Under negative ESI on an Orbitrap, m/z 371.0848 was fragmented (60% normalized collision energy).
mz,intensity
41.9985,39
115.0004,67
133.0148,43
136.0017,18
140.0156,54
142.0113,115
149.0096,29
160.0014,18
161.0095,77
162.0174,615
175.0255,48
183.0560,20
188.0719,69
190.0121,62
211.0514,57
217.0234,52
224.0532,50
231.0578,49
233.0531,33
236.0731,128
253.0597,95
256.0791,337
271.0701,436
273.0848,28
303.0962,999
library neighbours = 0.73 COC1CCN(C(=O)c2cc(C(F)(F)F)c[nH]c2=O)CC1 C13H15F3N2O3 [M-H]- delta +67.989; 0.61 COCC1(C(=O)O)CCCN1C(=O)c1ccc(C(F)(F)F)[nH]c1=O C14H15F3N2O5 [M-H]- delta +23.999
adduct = [M]-
formula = C16H16ClF2N3O3
groups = methoxy, benzene ring, morpholine, pyrimidine, aryl chloride
smiles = COc1ncc(Cl)c(N2CCOC(c3ccc(OC(F)F)cc3)C2)n1
